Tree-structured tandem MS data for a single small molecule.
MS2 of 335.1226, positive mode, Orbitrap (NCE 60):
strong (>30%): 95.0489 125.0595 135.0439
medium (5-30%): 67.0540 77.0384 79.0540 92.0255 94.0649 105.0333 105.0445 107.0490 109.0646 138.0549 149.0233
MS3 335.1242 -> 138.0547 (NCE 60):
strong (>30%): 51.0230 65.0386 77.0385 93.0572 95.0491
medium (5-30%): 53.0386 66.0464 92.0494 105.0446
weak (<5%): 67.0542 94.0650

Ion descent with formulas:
C16H19N2O6+ -(C9H11NO4)-> C7H8NO2+
Adduct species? [M+H]+. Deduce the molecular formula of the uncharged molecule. C16H18N2O6. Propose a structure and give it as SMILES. COc1cccc(C(=O)NC2CC(N)(C(=O)O)C3C(C(=O)O)C23)c1. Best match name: (1S,2S,4S,5R,6S)-2-amino-4-((3-methoxybenzene-1-carbonyl)amino)bicyclo(3.1.0)hexane-2,6-dicarboxylic acid.
